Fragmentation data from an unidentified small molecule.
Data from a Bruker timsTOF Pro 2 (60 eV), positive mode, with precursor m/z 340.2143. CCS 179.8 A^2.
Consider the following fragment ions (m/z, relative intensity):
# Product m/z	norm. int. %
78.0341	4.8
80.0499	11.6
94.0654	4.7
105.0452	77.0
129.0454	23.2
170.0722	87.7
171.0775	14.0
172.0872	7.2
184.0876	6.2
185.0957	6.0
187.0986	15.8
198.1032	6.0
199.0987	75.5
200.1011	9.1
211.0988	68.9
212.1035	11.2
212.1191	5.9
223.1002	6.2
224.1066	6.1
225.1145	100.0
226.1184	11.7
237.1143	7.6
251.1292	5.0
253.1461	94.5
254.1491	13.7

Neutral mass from [M+H]+: 340.2143 - 1.0073 = 339.2070 Da.
There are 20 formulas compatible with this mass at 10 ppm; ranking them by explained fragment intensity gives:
C19H25N5O +3.3 ppm, 89%
C15H30FNO6 +3.9 ppm, 52%
C14H25F4N5 +7.1 ppm, 18%
In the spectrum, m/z 105.0452 is attributed to C6H5N2+ from C19H25N5O, which C15H30FNO6 cannot reproduce.
The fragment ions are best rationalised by C19H25N5O (delta +3.3 ppm, RDBE 10).
Top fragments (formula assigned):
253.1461 C15H17N4+, loss of morpholine (C4H9NO)
225.1145 C13H13N4+, loss of C6H13NO
211.0988 C12H11N4+, loss of C7H15NO
199.0987 C11H11N4+, loss of C8H15NO
170.0722 C10H8N3+, loss of C9H18N2O
129.0454 C8H5N2+, loss of C11H21N3O
105.0452 C6H5N2+, loss of C13H21N3O
Product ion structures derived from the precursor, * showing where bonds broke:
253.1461 *CC1CCCN1c1cc(C)nc(-c2ccncc2)n1
211.0988 *CCN(*)c1cc(C)nc(-c2ccncc2)n1
199.0987 *CN(*)c1cc(C)nc(-c2ccncc2)n1
170.0722 *c1cc(C)nc(-c2ccncc2)n1
The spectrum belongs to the C19H25N5O compound Cc1cc(N2CCCC2CN2CCOCC2)nc(-c2ccncc2)n1.
